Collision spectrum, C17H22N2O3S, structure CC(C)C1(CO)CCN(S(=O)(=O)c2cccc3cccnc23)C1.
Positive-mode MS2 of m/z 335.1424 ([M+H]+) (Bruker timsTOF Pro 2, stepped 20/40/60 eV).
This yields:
x=335.144, h=100, ion=C17H23N2O3S+
x=128.050, h=53, ion=C9H6N+
x=110.097, h=20, ion=C7H12N+
x=142.123, h=13, ion=C8H16NO+
x=192.012, h=11, ion=C9H6NO2S+
x=101.039, h=7
x=176.017, h=5, ion=C9H6NOS+
x=130.065, h=5, ion=C9H8N+
x=82.066, h=5, ion=C5H8N+
x=112.113, h=4, ion=C7H14N+
x=146.061, h=4
x=124.113, h=3, ion=C8H14N+
x=77.039, h=3, ion=C6H5+
x=125.120, h=3, ion=C8H15N+
